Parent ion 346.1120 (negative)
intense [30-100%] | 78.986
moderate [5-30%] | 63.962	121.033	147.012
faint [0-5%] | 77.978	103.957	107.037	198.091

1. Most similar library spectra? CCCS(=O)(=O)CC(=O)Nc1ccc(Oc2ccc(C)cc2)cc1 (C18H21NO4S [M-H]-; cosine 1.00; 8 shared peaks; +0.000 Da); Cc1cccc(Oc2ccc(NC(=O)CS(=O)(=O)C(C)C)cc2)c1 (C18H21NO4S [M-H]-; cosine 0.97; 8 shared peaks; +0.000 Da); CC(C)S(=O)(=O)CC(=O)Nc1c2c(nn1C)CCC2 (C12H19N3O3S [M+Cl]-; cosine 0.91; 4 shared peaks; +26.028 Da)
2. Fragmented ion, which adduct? [M-H]-
3. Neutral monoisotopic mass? 347.1191
4. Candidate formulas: C18H21NO4S (+0.4 ppm), C12H27Cl2N3O2S (-2.4 ppm), C10H21Cl2F2N7 (-3.1 ppm); 69 CHNOPSFCl formulas within 10 ppm
5. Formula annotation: C18H21NO4S
6. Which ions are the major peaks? 147.012 C5H7O3S-, 121.033 C4H9O2S-, 78.986 CH3O2S-, 77.978 CH2O2S-, 63.962 O2S-
7. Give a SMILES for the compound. CCCS(=O)(=O)CC(=O)Nc1ccc(Oc2cccc(C)c2)cc1
8. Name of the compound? N-[4-(3-methylphenoxy)phenyl]-2-(propane-1-sulfonyl)acetamide
9. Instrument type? Bruker timsTOF Pro 2
10. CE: 40 eV
11. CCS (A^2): 191.4
